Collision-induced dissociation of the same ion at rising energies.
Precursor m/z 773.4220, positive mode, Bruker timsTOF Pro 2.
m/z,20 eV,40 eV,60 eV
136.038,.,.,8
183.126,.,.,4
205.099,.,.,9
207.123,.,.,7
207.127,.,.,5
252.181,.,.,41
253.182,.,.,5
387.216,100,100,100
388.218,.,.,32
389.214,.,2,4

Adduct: [2M+H]+
Formula: C19H26N6O3
Smiles: Cc1ccnc(O)c1C(=O)N1CCC(N(C)Cc2cc(=O)[nH]c(N(C)C)n2)C1
